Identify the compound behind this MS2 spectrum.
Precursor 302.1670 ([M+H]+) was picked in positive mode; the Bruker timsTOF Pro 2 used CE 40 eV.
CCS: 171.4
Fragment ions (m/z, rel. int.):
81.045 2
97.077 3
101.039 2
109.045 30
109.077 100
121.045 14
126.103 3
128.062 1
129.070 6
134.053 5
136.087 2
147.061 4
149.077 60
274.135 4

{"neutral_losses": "C2H4 (ethylene) to 274.135", "formula": "C17H20FN3O", "smiles": "Cn1ccnc1CCNC(=O)C1(c2cccc(F)c2)CCC1"}
